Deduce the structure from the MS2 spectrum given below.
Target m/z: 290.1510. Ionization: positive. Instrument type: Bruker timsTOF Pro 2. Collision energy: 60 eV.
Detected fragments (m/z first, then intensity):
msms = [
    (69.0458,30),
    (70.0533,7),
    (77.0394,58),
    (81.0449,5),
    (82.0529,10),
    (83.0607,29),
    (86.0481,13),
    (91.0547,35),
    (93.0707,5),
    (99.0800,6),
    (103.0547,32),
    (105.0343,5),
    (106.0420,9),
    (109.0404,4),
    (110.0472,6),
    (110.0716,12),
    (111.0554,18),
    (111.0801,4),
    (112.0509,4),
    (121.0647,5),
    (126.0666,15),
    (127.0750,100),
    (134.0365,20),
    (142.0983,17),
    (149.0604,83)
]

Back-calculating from [M+H]+, 290.1510 - 1.0073 yields a neutral mass of 289.1437 Da.
We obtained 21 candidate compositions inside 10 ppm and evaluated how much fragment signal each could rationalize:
C8H19N9OS +1.4 ppm, 96%
C15H19N3O3 +3.7 ppm, 100%
C9H20N7O2P +7.3 ppm, 100%
C8H16FN9O2 +9.1 ppm, 100%
Coverage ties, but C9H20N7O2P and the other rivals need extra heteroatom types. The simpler C15H19N3O3 is right (+3.7 ppm; RDBE 8).
MS2 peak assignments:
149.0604 C9H9O2+, loss of C6H11N3O
103.0547 C8H7+, loss of C7H13N3O3
91.0547 C7H7+, loss of C8H13N3O3; benzyl/tropylium
83.0607 C4H7N2+, loss of C11H13NO3
77.0394 C6H5+, loss of C9H15N3O3; phenyl
Portions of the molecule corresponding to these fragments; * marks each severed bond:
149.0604 *C(=O)c1ccc(CC)cc1O
103.0547 *c1ccc(CC)cc1*
Pretty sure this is CCc1ccc(C(=O)Nc2c(C)nn(C)c2OC)c(O)c1 - formula checks out as C15H19N3O3.
Isomers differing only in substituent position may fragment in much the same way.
